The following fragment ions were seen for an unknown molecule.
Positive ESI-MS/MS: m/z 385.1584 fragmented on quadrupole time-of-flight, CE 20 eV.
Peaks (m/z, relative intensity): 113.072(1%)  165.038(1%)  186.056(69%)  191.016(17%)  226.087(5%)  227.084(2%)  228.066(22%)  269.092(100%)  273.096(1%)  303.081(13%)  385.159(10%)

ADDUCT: [M+H]+
FORMULA: C21H24N2O3S
SMILES: Cc1noc(C)c1NC(=O)c1oc2ccccc2c1CSC1CCCCC1
